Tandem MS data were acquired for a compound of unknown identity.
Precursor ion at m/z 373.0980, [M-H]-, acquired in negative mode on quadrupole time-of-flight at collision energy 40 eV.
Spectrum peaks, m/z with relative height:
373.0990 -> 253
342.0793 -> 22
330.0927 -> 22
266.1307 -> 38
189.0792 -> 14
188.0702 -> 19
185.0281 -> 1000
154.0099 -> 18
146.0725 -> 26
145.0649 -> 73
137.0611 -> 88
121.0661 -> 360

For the [M-H]- case the neutral comes to 373.0980 + 1.0073 = 374.1053 Da.
Mass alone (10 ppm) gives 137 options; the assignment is C17H18N4O4S, error +1.1 ppm, RDBE 11.
Assign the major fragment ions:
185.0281 C8H9O3S-, loss of C9H8N4O
121.0661 C8H9O-, loss of C9H8N4O3S
Identified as COCc1cccc(S(=O)(=O)Nc2cccc(-n3cn[nH]c3=O)c2C)c1 (molecular formula C17H18N4O4S).
